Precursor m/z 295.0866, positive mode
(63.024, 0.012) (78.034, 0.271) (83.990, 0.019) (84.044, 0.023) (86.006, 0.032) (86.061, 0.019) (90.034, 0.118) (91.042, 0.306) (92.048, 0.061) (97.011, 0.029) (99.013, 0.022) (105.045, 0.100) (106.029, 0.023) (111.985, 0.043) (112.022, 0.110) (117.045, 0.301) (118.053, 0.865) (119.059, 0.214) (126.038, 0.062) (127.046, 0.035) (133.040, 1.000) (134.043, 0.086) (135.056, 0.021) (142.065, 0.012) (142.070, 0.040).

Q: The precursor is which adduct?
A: [M+H]+
Q: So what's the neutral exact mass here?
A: 294.0787
Q: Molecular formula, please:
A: C12H14N4O3S
Q: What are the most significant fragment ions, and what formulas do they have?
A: 118.053 C7H6N2+, 117.045 C7H5N2+, 86.006 C3H4NS+, 78.034 C5H4N+
Q: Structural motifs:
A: lactam, sulfonamide, pyridine, piperazine
Q: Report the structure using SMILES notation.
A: CC1CN(S(=O)(=O)c2c[nH]c3ncccc23)CC(=O)N1
Q: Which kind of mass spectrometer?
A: Bruker timsTOF Pro 2
Q: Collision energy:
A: 60 eV
Q: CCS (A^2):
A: 164.3
